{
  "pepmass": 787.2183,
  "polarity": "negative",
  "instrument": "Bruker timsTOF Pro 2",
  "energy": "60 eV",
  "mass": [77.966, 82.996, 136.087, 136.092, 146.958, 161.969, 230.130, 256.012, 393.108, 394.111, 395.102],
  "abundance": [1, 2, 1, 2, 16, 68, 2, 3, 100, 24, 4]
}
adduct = [2M-H]-
formula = C17H22N4O3S2
fragments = 161.969 C4H4NO2S2-, 146.958 C4H3O2S2-
groups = amide, sulfonamide, piperidine, thiophene, pyrazole
smiles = Cn1nc2c(c1NC(=O)C1CCN(S(=O)(=O)c3cccs3)CC1)CCC2
